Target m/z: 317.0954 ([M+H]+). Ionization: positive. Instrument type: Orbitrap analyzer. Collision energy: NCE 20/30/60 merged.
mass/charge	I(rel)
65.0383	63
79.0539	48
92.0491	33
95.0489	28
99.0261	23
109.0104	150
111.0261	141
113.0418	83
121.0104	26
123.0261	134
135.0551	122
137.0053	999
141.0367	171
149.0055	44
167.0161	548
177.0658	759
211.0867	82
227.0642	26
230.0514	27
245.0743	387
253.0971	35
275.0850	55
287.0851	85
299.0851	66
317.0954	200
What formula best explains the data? C16H16N2O3S. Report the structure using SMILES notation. CC(=O)Nc1cccc(NC(=O)c2cc3c(s2)CCOC3)c1.
